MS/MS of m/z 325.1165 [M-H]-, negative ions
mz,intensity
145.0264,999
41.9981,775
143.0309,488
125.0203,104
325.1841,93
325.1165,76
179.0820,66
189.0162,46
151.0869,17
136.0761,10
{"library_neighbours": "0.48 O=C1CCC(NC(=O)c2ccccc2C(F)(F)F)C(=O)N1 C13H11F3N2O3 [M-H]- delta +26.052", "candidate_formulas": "C16H17F3N2O2 (-1.3 ppm), C11H23N2O7P (-1.6 ppm), C9H17F3N8S (-3.4 ppm), C11H15FN8O3 (-4.1 ppm), C11H20F2N4O3S (+4.2 ppm); 31 CHNOPSFCl formulas within 5 ppm", "formula": "C16H17F3N2O2", "fragments": "179.0820 C9H11N2O2-; 145.0264 C7H4F3-; 125.0203 C7H3F2-; 41.9981 CNO-", "smiles": "O=C(NC1CCC(=O)NC12CCC2)c1cccc(C(F)F)c1F", "instrument": "Orbitrap ID-X", "collision_energy": "NCE 30"}
